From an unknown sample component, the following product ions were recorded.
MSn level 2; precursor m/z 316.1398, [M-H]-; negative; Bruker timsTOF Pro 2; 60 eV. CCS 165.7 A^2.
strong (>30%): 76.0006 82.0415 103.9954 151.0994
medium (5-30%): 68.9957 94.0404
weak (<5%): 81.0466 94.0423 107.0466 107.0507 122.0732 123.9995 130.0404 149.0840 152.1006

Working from [M-H]-: M = 316.1398 + 1.0073 = 317.1471 Da.
Note: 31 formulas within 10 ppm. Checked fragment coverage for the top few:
C13H18F3N5O +2.3 ppm, 98%
C11H23F3N3O2P -2.9 ppm, 94%
C15H24FNO3S +3.1 ppm, 90%
C18H23NO2S +6.7 ppm, 89%
Formula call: C13H18F3N5O | +2.3 ppm | RDBE 6
Fragment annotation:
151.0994 C7H11N4-, loss of C6H6F3NO
130.0404 C7H4N3-, loss of C6H13F3N2O
103.9954 C3F2NO-, loss of C10H17FN4
94.0404 C4H4N3-, loss of C9H13F3N2O
82.0415 C3H4N3-, loss of C10H13F3N2O
76.0006 C2F2N-, loss of C11H17FN4O
68.9957 CF3-, loss of C12H17N5O
Which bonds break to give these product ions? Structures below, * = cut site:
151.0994 *N1CCCC(c2nncn2*)C1
68.9957 *C(F)(F)F
Our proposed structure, O=C(NCC(F)(F)F)N1CCCC(c2nncn2C2CC2)C1, matches the formula C13H18F3N5O.
